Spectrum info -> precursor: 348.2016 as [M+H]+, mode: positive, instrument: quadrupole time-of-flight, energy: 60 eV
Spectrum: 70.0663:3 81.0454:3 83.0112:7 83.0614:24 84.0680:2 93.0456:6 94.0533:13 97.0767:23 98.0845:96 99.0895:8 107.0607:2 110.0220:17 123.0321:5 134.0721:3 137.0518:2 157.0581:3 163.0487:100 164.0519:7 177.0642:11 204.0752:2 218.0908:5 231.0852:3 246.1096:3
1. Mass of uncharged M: 347.1933
2. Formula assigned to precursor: C15H25F3N5O+
3. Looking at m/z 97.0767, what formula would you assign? C5H9N2+
4. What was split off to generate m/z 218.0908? C6H14N2O
5. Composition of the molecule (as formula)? C15H24F3N5O
6. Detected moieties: amide; tertiary amine; piperazine; pyrazole; trifluoromethyl
7. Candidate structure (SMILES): CCCNC(=O)CN1CCN(Cc2ccn(CC(F)(F)F)n2)CC1
8. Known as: N-propyl-2-(4-{[1-(2,2,2-trifluoroethyl)-1H-pyrazol-3-yl]methyl}piperazin-1-yl)acetamide
